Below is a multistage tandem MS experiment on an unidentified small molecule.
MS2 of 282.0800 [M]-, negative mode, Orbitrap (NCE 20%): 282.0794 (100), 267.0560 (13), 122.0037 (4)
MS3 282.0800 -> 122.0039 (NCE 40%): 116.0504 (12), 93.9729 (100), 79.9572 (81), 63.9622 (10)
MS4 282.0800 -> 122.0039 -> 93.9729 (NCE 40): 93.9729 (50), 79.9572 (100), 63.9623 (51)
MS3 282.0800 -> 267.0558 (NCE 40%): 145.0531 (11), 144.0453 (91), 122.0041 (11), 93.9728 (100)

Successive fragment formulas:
C13H16NO4S- -(C10H10NO)-> C3H6O3S- -(C2H4)-> CH2O3S-
C13H16NO4S- -(CH3)-> C12H13NO4S-
Question: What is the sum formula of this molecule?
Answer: C13H16NO4S+
Question: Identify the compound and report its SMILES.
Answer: C(CC[n+]1cccc2cc(OC)ccc21)S(=O)(=O)O
